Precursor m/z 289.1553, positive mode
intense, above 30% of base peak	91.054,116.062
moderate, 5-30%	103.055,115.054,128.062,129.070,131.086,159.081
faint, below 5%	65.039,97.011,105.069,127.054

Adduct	[M+H]+
Formula	C16H20N2O3
Fragments	159.081 C11H11O+, 131.086 C10H11+, 129.070 C10H9+, 116.062 C9H8+, 91.054 C7H7+
Smiles	NC(=O)C1CN(C(=O)c2ccc3c(c2)CCCC3)CCO1
Name	4-(5,6,7,8-tetrahydronaphthalene-2-carbonyl)morpholine-2-carboxamide
Instrument	Bruker timsTOF Pro 2
Collision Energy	60 eV
Ccs	168.4
